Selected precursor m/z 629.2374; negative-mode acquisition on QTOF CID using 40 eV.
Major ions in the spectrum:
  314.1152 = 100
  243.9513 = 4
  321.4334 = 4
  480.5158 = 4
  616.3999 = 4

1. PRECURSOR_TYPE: [2M-H]-
2. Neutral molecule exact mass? 315.1219
3. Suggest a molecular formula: C16H17N3O4
4. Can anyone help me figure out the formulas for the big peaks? 314.1152 C16H16N3O4-
